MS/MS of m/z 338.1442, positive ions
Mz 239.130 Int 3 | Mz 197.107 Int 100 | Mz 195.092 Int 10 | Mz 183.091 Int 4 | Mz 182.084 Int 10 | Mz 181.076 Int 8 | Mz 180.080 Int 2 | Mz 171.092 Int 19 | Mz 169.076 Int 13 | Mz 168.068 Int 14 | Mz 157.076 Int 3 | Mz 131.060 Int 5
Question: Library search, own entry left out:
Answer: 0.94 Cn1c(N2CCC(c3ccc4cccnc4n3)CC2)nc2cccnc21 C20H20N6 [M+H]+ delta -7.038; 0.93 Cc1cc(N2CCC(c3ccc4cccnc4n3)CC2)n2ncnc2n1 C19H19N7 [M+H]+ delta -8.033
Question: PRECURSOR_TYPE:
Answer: [M+H]+
Question: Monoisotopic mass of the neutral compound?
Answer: 337.1361
Question: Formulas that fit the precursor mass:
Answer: C15H26ClFNO2P (-1.3 ppm), C18H19N5S (+2.4 ppm), C10H20F5N5S (+2.9 ppm), C16H21FN3O2P (+4.1 ppm); 24 CHNOPSFCl formulas within 5 ppm
Question: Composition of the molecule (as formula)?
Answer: C18H19N5S
Question: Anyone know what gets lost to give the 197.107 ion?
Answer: C5H7N3S
Question: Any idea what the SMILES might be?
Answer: c1cnc2nc(C3CCN(c4nnc(C5CC5)s4)CC3)ccc2c1
Question: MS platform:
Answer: Orbitrap ID-X
Question: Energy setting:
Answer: NCE 60
